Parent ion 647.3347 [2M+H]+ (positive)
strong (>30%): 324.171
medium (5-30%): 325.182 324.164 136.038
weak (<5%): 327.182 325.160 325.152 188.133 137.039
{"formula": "C19H21N3O2", "groups": "amide; aniline nitrogen; benzene ring; pyridine", "smiles": "Cn1cc(C(=O)N2CCN(CC3CC3)c3ccccc32)ccc1=O", "instrument": "Bruker timsTOF Pro 2", "collision_energy": "40 eV", "ccs": "278.7"}
